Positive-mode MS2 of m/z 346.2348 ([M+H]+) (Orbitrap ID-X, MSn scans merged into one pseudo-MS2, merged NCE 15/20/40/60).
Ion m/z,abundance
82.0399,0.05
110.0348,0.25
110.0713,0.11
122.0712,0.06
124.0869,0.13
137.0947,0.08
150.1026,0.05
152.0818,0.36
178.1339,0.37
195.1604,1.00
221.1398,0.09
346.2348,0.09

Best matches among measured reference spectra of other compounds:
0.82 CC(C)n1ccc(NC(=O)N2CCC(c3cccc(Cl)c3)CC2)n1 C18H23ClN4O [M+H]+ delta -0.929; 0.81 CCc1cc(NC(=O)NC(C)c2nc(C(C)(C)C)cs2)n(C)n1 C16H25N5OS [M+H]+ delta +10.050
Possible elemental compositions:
C17H27N7O (-0.5 ppm), C17H35N3S2 (+0.8 ppm), C14H28FN7O2 (-3.8 ppm); 8 CHNOPSFCl formulas within 5 ppm
Candidate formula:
C17H27N7O
Canonical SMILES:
CCCn1nccc1NC(=O)NC1CCCN(c2cc(C)nn2C)C1
